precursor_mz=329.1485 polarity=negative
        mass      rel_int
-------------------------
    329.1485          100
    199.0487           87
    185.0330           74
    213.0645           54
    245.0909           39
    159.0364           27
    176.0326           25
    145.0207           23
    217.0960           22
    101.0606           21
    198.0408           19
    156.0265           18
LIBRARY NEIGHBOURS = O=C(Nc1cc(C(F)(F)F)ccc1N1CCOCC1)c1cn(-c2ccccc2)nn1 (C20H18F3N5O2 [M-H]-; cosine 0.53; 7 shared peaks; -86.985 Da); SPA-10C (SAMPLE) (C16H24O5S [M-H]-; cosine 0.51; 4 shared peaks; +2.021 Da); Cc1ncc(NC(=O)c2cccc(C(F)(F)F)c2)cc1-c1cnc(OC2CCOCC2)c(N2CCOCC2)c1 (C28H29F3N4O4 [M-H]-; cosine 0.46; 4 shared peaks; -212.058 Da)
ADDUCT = [M-H]-
NEUTRAL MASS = 330.1555
FORMULA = C16H21F3N2O2
NAME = 3-methyl-N-[2-morpholin-4-yl-5-(trifluoromethyl)phenyl]butanamide
SMILES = CC(C)CC(=O)Nc1cc(C(F)(F)F)ccc1N1CCOCC1
INSTRUMENT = Orbitrap ID-X, MSn scans merged into one pseudo-MS2
COLLISION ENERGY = NCE 20/30/40/60 merged
